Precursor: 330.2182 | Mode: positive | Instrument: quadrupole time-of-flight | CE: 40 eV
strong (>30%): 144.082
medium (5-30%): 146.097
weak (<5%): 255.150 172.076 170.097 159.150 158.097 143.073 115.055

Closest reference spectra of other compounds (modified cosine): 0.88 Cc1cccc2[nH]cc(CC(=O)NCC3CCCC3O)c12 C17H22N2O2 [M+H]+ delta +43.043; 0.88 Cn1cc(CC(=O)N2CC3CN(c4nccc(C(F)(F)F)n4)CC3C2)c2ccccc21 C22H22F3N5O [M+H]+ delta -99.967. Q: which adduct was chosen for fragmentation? [M+H]+. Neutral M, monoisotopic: 329.2103. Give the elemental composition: C19H27N3O2. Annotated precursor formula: C19H28N3O2+. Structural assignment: O(C)CCN1CCCN(C(=O)Cn2cc(C)c3ccccc32)CC1.
